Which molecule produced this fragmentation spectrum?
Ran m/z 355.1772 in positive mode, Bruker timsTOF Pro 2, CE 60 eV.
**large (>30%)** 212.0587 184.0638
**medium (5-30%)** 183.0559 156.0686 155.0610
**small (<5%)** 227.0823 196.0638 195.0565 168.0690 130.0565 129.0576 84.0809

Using [M+H]+, the arithmetic 355.1772 - 1.0073 gives 354.1699 Da for M.
Elemental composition C19H22N4O3 (+2.1 ppm, RDBE 11), picked from 51 formulas within 10 ppm.
Subformula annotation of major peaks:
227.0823 C13H11N2O2+, loss of C6H12N2O
212.0587 C12H8N2O2+, loss of C7H15N2O
184.0638 C11H8N2O+, loss of C8H15N2O2
183.0559 C11H7N2O+, loss of C8H16N2O2
156.0686 C10H8N2+, loss of C9H15N2O3
155.0610 C10H7N2+, loss of C9H16N2O3
Final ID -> COc1ccccc1Nc1ncccc1C(=O)NC1CCCCNC1=O | C19H22N4O3
